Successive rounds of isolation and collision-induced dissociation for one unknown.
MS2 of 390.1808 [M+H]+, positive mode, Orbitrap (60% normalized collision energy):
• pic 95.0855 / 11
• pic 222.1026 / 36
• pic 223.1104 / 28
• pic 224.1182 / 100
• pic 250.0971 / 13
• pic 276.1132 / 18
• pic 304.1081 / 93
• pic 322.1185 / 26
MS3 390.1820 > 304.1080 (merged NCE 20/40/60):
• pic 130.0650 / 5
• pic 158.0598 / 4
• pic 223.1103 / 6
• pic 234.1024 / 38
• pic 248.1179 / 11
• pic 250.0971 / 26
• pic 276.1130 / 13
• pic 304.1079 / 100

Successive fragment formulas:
C23H24N3O3+ -(C5H10O)-> C18H14N3O2+
Q: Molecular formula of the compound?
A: C23H23N3O3
Q: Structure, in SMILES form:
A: CC1=CCC(C(=O)O)C(C(=O)Nc2ccc(-c3cn4cccc(C)c4n3)cc2)C1
